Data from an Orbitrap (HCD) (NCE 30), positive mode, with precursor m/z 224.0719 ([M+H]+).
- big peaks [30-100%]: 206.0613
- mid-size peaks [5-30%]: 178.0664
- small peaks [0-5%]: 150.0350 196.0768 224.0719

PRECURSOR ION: C11H11FNO3+
FRAGMENTS: 206.0613 C11H9FNO2+, 178.0664 C10H9FNO+, 150.0350 C8H5FNO+
FORMULA: C11H10FNO3
GROUPS: carboxylic acid; lactam; benzene ring; aryl fluoride
SMILES: O=C(O)c1cc(N2CCCC2=O)ccc1F
NAME: 2-fluoro-5-(2-oxopyrrolidin-1-yl)benzoic acid
